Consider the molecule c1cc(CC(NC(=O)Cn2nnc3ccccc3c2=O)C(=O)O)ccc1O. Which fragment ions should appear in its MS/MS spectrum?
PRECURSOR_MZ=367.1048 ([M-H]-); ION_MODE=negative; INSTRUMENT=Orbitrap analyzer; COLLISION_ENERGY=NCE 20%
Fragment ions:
- tall [30-100%]: 132.0444 [C8H6NO-],134.0601 [C8H8NO-],160.0391,163.0388,180.0652
- medium [5-30%]: 174.0547,206.0443,295.1069
